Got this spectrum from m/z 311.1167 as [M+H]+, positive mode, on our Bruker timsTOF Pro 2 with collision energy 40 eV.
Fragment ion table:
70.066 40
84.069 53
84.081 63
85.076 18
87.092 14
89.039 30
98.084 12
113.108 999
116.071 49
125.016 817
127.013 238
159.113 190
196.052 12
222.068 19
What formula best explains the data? C15H19ClN2O3. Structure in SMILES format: CC(C(=O)O)N1CCN(C(=O)Cc2ccccc2Cl)CC1. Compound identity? 2-{4-[2-(2-chlorophenyl)acetyl]piperazin-1-yl}propanoic acid.
